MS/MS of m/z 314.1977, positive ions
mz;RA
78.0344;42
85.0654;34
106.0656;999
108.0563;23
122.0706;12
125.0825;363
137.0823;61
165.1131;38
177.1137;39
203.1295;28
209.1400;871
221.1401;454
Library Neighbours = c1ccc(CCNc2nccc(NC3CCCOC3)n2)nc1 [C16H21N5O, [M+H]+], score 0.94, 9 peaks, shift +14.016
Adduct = [M+H]+
Neutral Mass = 313.1903
Formula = C17H23N5O
Fragments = 221.1401 C11H17N4O+, 209.1400 C10H17N4O+, 177.1137 C9H13N4+, 165.1131 C8H13N4+, 137.0823 C6H9N4+, 125.0825 C5H9N4+, 106.0656 C7H8N+, 78.0344 C5H4N+
Smiles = CN(CCc1ccccn1)c1nccc(NC2CCCOC2)n1
Name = N2-methyl-N4-(oxan-3-yl)-N2-[2-(pyridin-2-yl)ethyl]pyrimidine-2,4-diamine
Instrument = Bruker timsTOF Pro 2
Collision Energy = 40 eV
Ccs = 178.4
